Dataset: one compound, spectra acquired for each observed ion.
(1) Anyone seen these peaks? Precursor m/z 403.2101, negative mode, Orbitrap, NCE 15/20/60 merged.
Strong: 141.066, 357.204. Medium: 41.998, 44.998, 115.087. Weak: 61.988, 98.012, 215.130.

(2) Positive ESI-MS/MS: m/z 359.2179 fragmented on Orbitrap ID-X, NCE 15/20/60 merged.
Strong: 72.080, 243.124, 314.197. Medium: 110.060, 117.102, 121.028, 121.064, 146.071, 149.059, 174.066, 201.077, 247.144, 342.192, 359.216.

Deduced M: 358.2119 from 403.2101 as [M+HCOO]-, 358.2106 from 359.2179 as [M+H]+.
- Formula: C18H26N6O2
- Annotate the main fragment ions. from the [M+H]+ precursor, 342.192 C18H24N5O2+; 314.197 C17H24N5O+; 243.124 C13H15N4O+; 110.060 C6H8NO+; 72.080 C4H10N+
- Translate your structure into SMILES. CCCc1c(NC(=O)NC(CCC)C(N)=O)cnn1-c1cc(C)ccn1
